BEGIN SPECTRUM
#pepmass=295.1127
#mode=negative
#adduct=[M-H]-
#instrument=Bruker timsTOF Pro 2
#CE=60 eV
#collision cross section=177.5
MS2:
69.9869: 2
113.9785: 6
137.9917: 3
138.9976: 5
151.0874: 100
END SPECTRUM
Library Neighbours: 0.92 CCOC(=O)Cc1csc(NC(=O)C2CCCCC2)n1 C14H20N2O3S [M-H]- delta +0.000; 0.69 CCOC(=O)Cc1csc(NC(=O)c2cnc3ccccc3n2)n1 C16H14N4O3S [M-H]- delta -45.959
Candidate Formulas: C12H14F2N6O (+0.9 ppm), C14H20N2O3S (+1.7 ppm), C12H25O4PS (-3.9 ppm), C14H17FN2O4 (+9.3 ppm); 34 CHNOPSFCl formulas within 10 ppm
Formula: C14H20N2O3S
Fragments: 138.9976 C5H3N2OS-; 137.9917 C5H2N2OS-
Smiles: C1CCC(CC(=O)Nc2nc(CC(=O)OCC)cs2)C1
Name: ethyl 2-[2-(2-cyclopentylacetamido)-1,3-thiazol-4-yl]acetate
